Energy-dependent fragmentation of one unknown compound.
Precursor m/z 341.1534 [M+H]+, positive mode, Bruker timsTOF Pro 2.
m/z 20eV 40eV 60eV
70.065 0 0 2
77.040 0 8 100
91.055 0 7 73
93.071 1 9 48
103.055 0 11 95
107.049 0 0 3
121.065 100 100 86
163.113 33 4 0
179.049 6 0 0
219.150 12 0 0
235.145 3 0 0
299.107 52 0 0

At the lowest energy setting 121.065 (C8H9O+) is the base peak; at the highest, 77.040 (C6H5+) is.
{"fragments": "299.107 C13H19N2O4S+; 219.150 C13H19N2O+; 163.113 C11H15O+; 121.065 C8H9O+; 103.055 C8H7+; 93.071 C7H9+; 91.055 C7H7+; 77.040 C6H5+", "formula": "C16H24N2O4S", "smiles": "CC(C)Oc1ccc(CCNC(=O)C2CCN(C)S2(=O)=O)cc1", "name": "2-methyl-1,1-dioxo-N-{2-[4-(propan-2-yloxy)phenyl]ethyl}-1lambda6,2-thiazolidine-5-carboxamide"}
